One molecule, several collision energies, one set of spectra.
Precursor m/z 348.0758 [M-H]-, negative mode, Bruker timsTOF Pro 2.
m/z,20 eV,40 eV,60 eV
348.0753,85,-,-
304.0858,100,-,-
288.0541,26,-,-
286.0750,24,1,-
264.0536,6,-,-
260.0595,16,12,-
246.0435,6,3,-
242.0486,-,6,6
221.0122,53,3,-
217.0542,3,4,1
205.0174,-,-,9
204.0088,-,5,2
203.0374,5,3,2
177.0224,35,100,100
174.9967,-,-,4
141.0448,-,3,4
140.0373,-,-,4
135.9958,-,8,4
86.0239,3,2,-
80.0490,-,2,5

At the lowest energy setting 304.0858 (C15H15ClN3O2-) is the base peak; at the highest, 177.0224 (C9H6ClN2-) is.
What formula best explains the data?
C16H16ClN3O4
Assigned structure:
O=C(O)CC1CN(C(=O)c2cc(-c3ccc(Cl)cc3)n[nH]2)CCO1
